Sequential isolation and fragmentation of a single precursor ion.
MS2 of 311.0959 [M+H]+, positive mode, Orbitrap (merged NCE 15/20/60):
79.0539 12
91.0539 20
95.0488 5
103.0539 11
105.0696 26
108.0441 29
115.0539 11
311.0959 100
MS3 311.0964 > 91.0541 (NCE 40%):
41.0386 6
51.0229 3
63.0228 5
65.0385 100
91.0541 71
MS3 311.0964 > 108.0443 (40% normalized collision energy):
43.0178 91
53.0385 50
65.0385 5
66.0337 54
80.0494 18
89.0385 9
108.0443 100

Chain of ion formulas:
C16H15N4OS+ -(C9H8N4OS)-> C7H7+
FORMULA: C16H14N4OS
NAME: 3-(2-methyl-3-furyl)-6-(2-phenylethyl)[1,2,4]triazolo[3,4-b][1,3,4]thiadiazole
SMILES: c1(C)occc1-c1nnc2sc(CCc3ccccc3)nn12
